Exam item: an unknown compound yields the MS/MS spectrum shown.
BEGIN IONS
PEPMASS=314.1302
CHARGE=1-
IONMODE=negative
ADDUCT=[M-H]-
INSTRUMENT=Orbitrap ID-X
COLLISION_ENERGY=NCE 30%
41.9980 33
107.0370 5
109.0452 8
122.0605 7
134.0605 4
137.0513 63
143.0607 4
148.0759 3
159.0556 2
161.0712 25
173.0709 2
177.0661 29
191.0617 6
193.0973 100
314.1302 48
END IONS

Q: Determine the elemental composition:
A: C17H18FN3O2
Q: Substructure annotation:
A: amide, methoxy, aniline nitrogen, benzene ring, aryl fluoride
Q: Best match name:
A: N'-(4-fluorobenzylidene)-2-(2-methoxyanilino)propanohydrazide
Q: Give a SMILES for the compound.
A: COc1ccccc1NC(C)C(=O)NN=Cc1ccc(F)cc1
